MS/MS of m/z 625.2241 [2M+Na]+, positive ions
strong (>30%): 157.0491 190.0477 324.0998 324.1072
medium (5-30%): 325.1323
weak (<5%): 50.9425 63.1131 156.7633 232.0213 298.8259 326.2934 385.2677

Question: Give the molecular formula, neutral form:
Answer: C14H15N5O3
Question: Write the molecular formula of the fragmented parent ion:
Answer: C28H30N10NaO6+
Question: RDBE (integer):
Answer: 10
Question: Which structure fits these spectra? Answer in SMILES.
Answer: COCC(NC(=O)Nc1nnc2ccccn12)c1ccco1
Question: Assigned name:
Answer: 1-[1-(furan-2-yl)-2-methoxyethyl]-3-{[1,2,4]triazolo[4,3-a]pyridin-3-yl}urea
Question: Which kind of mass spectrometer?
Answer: Bruker timsTOF Pro 2
Question: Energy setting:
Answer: 40 eV
Question: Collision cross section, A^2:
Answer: 252.2
